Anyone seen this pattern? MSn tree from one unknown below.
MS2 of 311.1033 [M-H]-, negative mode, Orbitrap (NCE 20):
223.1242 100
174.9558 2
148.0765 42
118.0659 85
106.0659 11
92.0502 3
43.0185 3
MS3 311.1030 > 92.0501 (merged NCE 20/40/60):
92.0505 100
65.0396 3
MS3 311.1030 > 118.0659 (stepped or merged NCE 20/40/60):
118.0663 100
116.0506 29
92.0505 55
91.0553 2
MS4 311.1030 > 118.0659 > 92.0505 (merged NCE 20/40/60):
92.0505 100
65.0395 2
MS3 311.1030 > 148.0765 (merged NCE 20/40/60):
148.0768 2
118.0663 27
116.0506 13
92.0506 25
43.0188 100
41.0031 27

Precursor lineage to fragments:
C17H15N2O4- -(C11H9NO4)-> C6H6N-
C17H15N2O4- -(C9H7NO4)-> C8H8N- -(C2H2)-> C6H6N-
C17H15N2O4- -(C8H5NO3)-> C9H10NO-
{"formula": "C17H16N2O4", "smiles": "O=C(Nc1ccccc1)OCC1CN(c2ccccc2)C(=O)O1"}
